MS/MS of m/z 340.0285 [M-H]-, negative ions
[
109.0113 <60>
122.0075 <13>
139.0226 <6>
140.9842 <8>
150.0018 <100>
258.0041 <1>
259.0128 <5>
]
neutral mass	341.0356
formula	C15H13F2NO2S2
smiles	O=C(Nc1ccc(SC(F)F)cc1)c1cc2c(s1)CCOC2
instrument	Bruker timsTOF Pro 2
collision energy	60 eV
ccs	180.1
